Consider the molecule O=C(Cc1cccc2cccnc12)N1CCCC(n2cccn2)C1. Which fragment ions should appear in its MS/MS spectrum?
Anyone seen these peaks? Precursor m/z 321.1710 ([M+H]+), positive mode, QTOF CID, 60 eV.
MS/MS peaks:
strong (>30%): 142.0658
medium (5-30%): 115.0550 141.0576
weak (<5%): 116.0513
Ion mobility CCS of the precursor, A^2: 170.3
